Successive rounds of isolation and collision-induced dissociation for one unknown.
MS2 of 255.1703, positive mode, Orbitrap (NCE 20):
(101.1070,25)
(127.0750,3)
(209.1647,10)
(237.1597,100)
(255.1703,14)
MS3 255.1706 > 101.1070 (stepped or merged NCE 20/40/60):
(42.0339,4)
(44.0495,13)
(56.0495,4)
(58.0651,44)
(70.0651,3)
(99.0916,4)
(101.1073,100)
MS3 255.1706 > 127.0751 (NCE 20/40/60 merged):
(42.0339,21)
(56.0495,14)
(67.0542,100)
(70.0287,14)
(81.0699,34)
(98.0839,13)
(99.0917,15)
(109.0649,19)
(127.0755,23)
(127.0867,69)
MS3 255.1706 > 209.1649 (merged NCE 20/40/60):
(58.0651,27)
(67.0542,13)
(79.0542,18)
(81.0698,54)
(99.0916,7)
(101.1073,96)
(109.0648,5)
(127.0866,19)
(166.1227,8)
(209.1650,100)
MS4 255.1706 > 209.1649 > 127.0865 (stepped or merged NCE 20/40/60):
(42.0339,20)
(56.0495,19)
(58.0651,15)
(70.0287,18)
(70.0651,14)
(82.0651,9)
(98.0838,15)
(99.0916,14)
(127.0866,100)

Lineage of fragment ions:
C13H23N2O3+ -(C8H10O3)-> C5H13N2+
C13H23N2O3+ -(C6H12N2O)-> C7H11O2+
C13H23N2O3+ -(CH2O2)-> C12H21N2O+ -(C6H10)-> C6H11N2O+
Adduct	[M+H]+
Formula	C13H22N2O3
Smiles	CN1CCN(C(=O)CC2(C(=O)O)CCCC2)CC1
